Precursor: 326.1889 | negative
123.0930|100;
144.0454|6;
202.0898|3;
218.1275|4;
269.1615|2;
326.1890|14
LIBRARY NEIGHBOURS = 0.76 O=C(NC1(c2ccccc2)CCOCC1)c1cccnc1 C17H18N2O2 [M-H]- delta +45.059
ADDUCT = [M-H]-
FORMULA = C19H25N3O2
FRAGMENTS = 144.0454 C9H6NO-, 123.0930 C7H11N2-
SMILES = CC(C)c1cc(C(=O)NC2(c3ccccc3)CCOCC2)n(C)n1
NAME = 1-methyl-N-(4-phenyloxan-4-yl)-3-(propan-2-yl)-1H-pyrazole-5-carboxamide
INSTRUMENT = Bruker timsTOF Pro 2
COLLISION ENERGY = 40 eV
CCS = 186.6
